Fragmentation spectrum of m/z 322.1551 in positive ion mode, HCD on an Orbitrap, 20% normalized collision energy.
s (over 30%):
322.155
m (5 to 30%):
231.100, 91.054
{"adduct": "[M+H]+", "formula": "C19H19N3O2", "diagnostic_ions": "91.054 = benzyl/tropylium", "rdbe": "12", "smiles": "CCn1ccnc(Nc2ccc(OCc3ccccc3)cc2)c1=O"}
